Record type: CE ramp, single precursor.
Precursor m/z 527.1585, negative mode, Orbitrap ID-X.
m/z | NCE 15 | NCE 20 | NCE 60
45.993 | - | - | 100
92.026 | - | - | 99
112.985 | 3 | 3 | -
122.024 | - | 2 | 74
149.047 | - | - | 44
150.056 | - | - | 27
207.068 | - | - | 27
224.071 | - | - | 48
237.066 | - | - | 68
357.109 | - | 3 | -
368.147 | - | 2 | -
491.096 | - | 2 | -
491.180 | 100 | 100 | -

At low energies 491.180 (C27H27N2O7-) dominates the spectrum; 45.993 (NO2-) does so at high energies.
Question: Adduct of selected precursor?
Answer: [M+Cl]-
Question: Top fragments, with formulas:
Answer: 491.180 C27H27N2O7-; 237.066 C14H9N2O2-; 150.056 C8H8NO2-; 122.024 C6H4NO2-; 45.993 NO2-
Question: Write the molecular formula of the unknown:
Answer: C27H28N2O7
Question: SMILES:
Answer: COCCOC(=O)C1=C(C)NC(C)=C(C(=O)OCC=Cc2ccccc2)C1c1cccc([N+](=O)[O-])c1
Question: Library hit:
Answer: cilnidipine
